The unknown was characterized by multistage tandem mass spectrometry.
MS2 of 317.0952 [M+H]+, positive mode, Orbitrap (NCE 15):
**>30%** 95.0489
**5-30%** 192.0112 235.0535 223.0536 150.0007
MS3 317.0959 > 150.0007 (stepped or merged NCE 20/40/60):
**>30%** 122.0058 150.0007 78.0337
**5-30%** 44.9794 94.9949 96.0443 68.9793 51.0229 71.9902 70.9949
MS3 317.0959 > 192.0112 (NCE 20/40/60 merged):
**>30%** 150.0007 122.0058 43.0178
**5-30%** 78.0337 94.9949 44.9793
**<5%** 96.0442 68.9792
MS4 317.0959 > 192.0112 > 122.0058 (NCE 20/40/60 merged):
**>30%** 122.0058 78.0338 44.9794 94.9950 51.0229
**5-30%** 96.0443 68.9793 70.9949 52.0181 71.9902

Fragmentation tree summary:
C16H17N2O3S+ -(C9H13NO2)-> C7H4NOS+
C16H17N2O3S+ -(C7H11NO)-> C9H6NO2S+ -(C3H2O2)-> C6H4NS+
Question: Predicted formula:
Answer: C16H16N2O3S
Question: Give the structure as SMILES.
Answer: Cc1ccc(CN(C)C(=O)c2c(-c3cccs3)noc2C)o1
